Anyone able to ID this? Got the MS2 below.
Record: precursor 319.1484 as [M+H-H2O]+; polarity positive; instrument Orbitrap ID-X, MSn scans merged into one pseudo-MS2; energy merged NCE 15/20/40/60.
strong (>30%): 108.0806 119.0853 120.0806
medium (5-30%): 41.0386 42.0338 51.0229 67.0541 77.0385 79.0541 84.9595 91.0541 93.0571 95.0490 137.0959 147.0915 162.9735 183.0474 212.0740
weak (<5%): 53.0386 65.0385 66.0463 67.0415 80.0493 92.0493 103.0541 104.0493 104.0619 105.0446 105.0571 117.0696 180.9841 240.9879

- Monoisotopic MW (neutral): 336.1508
- Parent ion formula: C17H23N2O2S+
- Assign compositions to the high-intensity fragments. 183.0474 C9H11O2S+; 120.0806 C8H10N+; 119.0853 C9H11+; 108.0806 C7H10N+; 93.0571 C6H7N+; 91.0541 C7H7+; 77.0385 C6H5+; 42.0338 C2H4N+
- What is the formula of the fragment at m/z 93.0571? C6H7N+
- The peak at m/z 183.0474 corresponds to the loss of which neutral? C8H12N2
- Which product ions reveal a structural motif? 77.0385 = phenyl
- Molecular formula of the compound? C17H24N2O3S
- Total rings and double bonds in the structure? 7
- Substructures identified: alcohol; sulfonamide; benzene ring
- Proposed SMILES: Cc1cc(C)c(S(=O)(=O)NCCC(O)c2cccn2C)cc1C
